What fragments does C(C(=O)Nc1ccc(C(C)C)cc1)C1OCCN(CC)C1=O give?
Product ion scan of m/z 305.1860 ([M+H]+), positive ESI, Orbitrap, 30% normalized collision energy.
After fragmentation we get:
- 100.0753	100%
- 128.0703	95%
- 201.1233	43%
- 305.1849	36%
- 91.0539	34%
- 105.0696	30%
- 245.1651	15%
- 287.1758	14%
- 126.0912	12%
- 72.0805	5%
- 71.0488	4%
- 86.0598	4%
- 88.0753	4%
- 207.1250	3%
